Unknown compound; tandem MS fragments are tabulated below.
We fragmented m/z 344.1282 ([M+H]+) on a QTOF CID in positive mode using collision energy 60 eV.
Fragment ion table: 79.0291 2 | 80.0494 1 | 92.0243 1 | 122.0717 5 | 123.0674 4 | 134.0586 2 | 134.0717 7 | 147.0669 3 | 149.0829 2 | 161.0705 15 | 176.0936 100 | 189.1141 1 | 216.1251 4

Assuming [M+H]+, subtracting the adduct gives 344.1282 - 1.0073 = 343.1209 Da for the neutral.
There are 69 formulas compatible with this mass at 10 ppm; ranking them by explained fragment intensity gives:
C12H15F2N7O3 +1.4 ppm, 100%
C15H17N7OS -1.8 ppm, 100%
C17H18ClN5O +2.7 ppm, 100%
C12H15F2N7O3 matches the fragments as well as C17H18ClN5O; still, the formula is C17H18ClN5O (+2.7 ppm, RDBE 11).
Fragment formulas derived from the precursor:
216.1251 C11H14N5+, loss of C6H5ClO
176.0936 C8H10N5+, loss of C9H9ClO
147.0669 C7H7N4+, loss of C10H12ClNO
Structure: CCc1cc(N2CCC(Oc3ccc(Cl)cc3)C2)n2ncnc2n1 (C17H18ClN5O).
Stereochemistry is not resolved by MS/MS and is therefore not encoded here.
